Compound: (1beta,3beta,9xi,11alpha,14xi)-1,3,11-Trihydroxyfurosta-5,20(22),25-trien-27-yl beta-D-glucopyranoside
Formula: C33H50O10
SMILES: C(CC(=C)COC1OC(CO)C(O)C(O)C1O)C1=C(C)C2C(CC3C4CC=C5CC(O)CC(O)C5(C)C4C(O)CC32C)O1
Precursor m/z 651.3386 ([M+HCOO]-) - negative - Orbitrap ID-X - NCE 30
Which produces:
M/Z	44.9978	59.0135	71.0134	89.0240	101.0241	113.0240	119.0346	161.0450	443.2780
I	0.39	1.00	0.64	0.89	0.79	0.53	0.72	0.31	0.51
ann	CHO2-	C2H3O2-	C3H3O2-	C3H5O3-	C4H5O3-	C5H5O3-	C4H7O4-	C6H9O5-	C27H39O5-
